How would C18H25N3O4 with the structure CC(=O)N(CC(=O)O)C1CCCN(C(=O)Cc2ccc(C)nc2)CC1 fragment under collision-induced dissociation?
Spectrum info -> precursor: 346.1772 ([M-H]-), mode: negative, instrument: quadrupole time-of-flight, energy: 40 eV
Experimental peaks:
M [5-30%]: 72.0453	132.0465
S [above 30% of base peak]: 106.0662	171.1134
CCS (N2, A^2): 181.2
